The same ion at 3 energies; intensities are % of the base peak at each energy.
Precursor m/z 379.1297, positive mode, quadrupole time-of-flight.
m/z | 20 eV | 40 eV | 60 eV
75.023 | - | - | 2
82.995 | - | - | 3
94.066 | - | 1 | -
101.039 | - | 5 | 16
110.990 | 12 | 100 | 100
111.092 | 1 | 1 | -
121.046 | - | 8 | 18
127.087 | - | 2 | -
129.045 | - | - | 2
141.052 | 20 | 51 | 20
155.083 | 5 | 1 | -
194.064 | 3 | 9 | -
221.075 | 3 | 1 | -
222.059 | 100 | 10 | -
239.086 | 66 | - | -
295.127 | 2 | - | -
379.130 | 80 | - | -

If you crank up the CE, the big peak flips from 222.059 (C11H12NO2S+) to 110.990 (C5H3OS+).
Q: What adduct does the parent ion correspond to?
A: [M+H]+
Q: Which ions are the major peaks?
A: 222.059 C11H12NO2S+, 141.052 C8H7F2+, 110.990 C5H3OS+, 101.039 C8H5+
Q: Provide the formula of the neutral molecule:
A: C19H20F2N2O2S
Q: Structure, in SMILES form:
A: CC(NC(=O)C1CCCN(C(=O)c2cccs2)C1)c1ccc(F)cc1F
Q: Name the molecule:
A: N-[1-(2,4-difluorophenyl)ethyl]-1-(thiophene-2-carbonyl)piperidine-3-carboxamide
